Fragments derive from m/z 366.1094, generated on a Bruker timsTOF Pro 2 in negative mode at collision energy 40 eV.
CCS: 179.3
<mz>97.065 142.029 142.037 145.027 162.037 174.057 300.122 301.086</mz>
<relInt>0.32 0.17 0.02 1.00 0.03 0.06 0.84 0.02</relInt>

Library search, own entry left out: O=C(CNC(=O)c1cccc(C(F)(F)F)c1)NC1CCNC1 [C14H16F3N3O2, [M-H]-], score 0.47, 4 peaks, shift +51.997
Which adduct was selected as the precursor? [M+Cl]-
Which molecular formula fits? C16H20F3NO3
Which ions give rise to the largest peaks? 300.122 C15H17F3NO2-, 174.057 C10H8NO2-, 145.027 C7H4F3-, 142.029 C9H4NO-, 97.065 C6H9O-
What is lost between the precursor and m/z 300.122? CH3ClO
Translate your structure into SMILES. O=C(NC(CO)c1ccccc1C(F)(F)F)C1(O)CCCCC1
